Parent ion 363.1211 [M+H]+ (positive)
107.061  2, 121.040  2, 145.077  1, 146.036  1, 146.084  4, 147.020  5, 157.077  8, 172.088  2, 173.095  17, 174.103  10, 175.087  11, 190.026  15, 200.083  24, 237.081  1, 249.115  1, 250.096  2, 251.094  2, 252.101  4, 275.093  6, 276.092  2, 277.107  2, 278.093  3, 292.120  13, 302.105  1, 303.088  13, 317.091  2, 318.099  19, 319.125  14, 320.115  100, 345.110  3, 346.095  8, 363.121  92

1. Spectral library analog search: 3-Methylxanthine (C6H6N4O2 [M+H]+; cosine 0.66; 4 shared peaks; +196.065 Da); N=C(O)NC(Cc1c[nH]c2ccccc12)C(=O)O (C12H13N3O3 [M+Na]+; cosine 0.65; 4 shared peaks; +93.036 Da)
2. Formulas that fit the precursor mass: C12H20Cl2N8O (+0.3 ppm), C13H24ClFO8 (-1.5 ppm), C18H14N6O3 (+3.0 ppm); 115 CHNOPSFCl formulas within 10 ppm
3. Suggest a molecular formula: C18H14N6O3
4. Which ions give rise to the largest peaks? 346.095 C18H12N5O3+, 200.083 C11H10N3O+, 190.026 C8H4N3O3+, 174.103 C10H12N3+, 157.077 C10H9N2+
5. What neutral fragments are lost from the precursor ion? H3N (ammonia) to 346.095
6. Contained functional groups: amide, benzene ring, pyridine, imidazole, pyrimidine
7. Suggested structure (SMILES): Cn1ccnc1-c1cccc(NC(=O)c2cnc3[nH]c(=O)[nH]c(=O)c3c2)c1
8. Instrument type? Bruker timsTOF Pro 2
9. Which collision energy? 40 eV
